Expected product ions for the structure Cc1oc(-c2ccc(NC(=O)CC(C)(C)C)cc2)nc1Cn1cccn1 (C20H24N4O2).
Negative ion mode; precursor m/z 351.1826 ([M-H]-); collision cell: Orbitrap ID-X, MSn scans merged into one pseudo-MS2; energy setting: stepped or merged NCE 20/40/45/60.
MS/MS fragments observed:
# mz	Intensity	label
40.0190	4	C2H2N-
67.0295	48	C3H3N2-
90.0346	3	C6H4N-
116.0502	26	C8H6N-
117.0454	74
157.0401	7
185.0712	100	C11H9N2O-
214.1228	29
215.1179	90
253.1079	12	C14H13N4O-
283.1436	43	C17H19N2O2-
351.1807	84	C20H23N4O2-
